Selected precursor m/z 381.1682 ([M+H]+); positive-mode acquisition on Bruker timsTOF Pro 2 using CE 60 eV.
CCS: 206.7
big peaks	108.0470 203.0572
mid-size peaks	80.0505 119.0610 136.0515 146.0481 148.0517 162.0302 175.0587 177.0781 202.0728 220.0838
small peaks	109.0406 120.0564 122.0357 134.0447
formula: C19H20N6O3
smiles: Cc1c(C(=O)NCc2ccc(OCC3CC3)nc2)cnn1-c1ccc(=O)[nH]n1
